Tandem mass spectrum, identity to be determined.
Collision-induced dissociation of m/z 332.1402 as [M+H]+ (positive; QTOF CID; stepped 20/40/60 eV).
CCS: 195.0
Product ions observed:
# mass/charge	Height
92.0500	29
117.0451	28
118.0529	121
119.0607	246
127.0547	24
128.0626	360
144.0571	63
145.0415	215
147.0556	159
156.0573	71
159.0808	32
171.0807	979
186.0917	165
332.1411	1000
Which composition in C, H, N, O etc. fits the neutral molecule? C20H17N3O2. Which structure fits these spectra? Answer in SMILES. COc1ccc2cc(CNC(=O)c3c[nH]c4ncccc34)ccc2c1. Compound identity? N-[(6-methoxynaphthalen-2-yl)methyl]-1H-pyrrolo[2,3-b]pyridine-3-carboxamide.
